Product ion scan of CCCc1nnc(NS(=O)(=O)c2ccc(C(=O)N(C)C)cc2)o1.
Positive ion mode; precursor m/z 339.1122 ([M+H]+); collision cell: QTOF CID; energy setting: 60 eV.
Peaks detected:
72.0455 → 8, 75.0238 → 45, 77.0391 → 7, 90.0346 → 7, 92.0264 → 31, 103.0186 → 9, 104.0263 → 25, 107.0137 → 8, 120.0214 → 35, 149.0843 → 15, 181.9915 → 9, 209.9879 → 100
